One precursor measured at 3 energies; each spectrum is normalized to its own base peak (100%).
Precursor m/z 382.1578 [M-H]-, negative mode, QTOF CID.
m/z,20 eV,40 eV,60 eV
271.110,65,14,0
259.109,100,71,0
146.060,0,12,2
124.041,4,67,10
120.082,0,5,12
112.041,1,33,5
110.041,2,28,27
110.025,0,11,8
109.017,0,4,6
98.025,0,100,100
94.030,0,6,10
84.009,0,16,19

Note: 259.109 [C14H15N2O3-] is the top peak at low CE, replaced by 98.025 [C4H4NO2-] once the energy is high.
1. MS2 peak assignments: 271.110 C15H15N2O3-; 259.109 C14H15N2O3-; 146.060 C9H8NO-; 124.041 C6H6NO2-; 120.082 C8H10N-; 112.041 C5H6NO2-; 110.041 C6H5FN-; 110.025 C5H4NO2-
2. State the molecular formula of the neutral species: C21H22FN3O3
3. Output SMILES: Cc1cccc(NC(=O)CNC(=O)C2CC(=O)N(c3ccccc3F)C2)c1C
